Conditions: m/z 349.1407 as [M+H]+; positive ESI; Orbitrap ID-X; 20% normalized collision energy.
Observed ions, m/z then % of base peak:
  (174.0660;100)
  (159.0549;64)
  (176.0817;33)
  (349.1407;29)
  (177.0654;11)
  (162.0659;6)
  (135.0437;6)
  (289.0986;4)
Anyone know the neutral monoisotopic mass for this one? 348.1335
Assign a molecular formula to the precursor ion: C18H17N6O2+
Which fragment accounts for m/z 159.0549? C9H7N2O+
MolecularFormula: C18H16N6O2
Moieties: amide; benzene ring; pyrazole; pyrimidine
What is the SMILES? Cn1nc(C(=O)N2CCc3nc4cc[nH]n4c(=O)c3C2)c2ccccc21
